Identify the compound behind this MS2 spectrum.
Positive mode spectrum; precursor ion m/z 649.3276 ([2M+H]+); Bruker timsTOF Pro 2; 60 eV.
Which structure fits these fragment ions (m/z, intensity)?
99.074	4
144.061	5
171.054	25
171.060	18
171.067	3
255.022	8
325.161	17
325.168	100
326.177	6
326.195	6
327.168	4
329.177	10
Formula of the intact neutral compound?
C18H20N4O2
2D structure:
O=C(NCC1CC(=O)N(C2CC2)C1)c1cccc(-n2ccnc2)c1
